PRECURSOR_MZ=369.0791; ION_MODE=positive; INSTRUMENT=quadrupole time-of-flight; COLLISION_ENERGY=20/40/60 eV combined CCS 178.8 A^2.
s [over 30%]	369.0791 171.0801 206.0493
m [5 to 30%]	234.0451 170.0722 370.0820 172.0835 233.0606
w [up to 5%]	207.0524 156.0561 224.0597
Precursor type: [M+H]+. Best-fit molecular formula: C15H17ClN4O3S. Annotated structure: Cc1cc(C)n(-c2ccc(Cl)c(C(=O)NC3CCS(=O)(=O)C3)n2)n1.
